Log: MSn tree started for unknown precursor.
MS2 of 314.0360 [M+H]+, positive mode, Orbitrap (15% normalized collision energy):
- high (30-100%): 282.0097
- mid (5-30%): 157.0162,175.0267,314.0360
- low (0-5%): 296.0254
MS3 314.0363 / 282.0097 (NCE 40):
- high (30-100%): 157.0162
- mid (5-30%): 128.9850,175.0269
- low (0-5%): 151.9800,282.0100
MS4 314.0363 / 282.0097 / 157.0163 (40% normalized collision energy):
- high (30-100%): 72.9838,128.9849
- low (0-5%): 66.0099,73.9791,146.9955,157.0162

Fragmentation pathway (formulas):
C12H13ClN3O3S+, minus CH4O gives C11H9ClN3O2S+, minus C5H3NOS gives C6H6ClN2O+
1. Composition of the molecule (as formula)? C12H12ClN3O3S
2. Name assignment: methyl 3-{[(4-chloro-1-ethyl-1H-pyrazol-3-yl)carbonyl]amino}-2-thiophenecarboxylate
3. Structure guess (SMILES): CCn1cc(Cl)c(C(=O)Nc2ccsc2C(=O)OC)n1
